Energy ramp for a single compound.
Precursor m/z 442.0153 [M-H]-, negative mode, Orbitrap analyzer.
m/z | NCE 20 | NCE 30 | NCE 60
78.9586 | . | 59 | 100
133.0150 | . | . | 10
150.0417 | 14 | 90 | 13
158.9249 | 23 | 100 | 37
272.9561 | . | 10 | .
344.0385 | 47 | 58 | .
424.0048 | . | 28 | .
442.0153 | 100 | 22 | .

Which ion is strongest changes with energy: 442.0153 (C10H14N5O11P2-) at the low end, 78.9586 (O3P-) at the high end.
FRAGMENTS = 424.0048 C10H12N5O10P2-; 344.0385 C10H11N5O7P-; 158.9249 HO6P2-; 150.0417 C5H4N5O-; 133.0150 C5HN4O-; 78.9586 O3P-
FORMULA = C10H15N5O11P2
CLASS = Purine ribonucleotides
NAME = Guanosine Diphosphate
SMILES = Nc1nc(=O)c2ncn(C3OC(COP(=O)(O)OP(=O)(O)O)C(O)C3O)c2[nH]1
